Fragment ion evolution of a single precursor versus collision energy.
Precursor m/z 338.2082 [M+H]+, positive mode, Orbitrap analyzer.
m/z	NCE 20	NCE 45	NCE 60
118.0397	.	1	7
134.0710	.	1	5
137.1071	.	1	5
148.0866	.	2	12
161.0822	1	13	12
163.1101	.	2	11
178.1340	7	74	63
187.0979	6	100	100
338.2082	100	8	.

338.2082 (C18H24N7+) is most intense at low collision energy but is overtaken by 187.0979 (C10H11N4+) at high collision energy.
FORMULA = C18H23N7
SMILES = CCc1c(C)nc(C)nc1N1CCN(c2ccn3nccc3n2)CC1
NAME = 5-ethyl-2,4-dimethyl-6-(4-{pyrazolo[1,5-a]pyrimidin-5-yl}piperazin-1-yl)pyrimidine
